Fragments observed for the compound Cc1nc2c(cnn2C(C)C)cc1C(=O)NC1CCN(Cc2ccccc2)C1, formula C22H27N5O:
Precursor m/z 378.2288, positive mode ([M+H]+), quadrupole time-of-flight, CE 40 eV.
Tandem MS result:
mass|rel_int|assignment
202.098|1000|C11H12N3O+
160.051|432|C8H6N3O+
132.057|53|C7H6N3+
91.055|92|C7H7+
CCS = 201.8
